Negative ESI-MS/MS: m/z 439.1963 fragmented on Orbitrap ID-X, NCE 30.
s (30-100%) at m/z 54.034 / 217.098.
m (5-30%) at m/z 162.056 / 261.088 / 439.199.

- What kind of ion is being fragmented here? [M-H]-
- Neutral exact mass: 440.2035
- Formula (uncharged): C21H27F3N4O3
- Annotated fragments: 217.098 C12H13N2O2-; 54.034 C3H4N-
- Which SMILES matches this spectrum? COc1ccc(OC)c(-c2cc(C(=O)NCC3CCN(CC(F)(F)F)CC3)n(C)n2)c1
